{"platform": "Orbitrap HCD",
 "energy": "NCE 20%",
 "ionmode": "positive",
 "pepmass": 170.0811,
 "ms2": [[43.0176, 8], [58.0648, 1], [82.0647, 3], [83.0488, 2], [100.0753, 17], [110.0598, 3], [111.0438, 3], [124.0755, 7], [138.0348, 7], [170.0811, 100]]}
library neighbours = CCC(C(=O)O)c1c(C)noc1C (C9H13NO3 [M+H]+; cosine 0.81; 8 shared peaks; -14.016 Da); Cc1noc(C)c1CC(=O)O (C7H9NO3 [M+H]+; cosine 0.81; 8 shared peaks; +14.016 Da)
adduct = [M+H]+
neutral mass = 169.0739
candidate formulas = C8H11NO3 (-0.4 ppm), C6H13F2NS (+0.9 ppm)
formula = C8H11NO3
fragments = 124.0755 C7H10NO+; 43.0176 C2H3O+
groups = carboxylic acid
smiles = Cc1noc(C)c1C(C)C(=O)O
